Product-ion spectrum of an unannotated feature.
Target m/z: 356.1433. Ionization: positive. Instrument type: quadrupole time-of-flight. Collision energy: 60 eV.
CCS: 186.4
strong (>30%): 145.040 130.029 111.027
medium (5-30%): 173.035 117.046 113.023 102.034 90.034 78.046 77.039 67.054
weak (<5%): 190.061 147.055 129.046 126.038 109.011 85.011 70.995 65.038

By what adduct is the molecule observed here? [M+H]+. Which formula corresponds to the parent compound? C19H21N3O2S. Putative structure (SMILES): c1ccc(C(C)NC(=O)c2nn(CC(C)C)c(=O)c3ccccc23)s1.
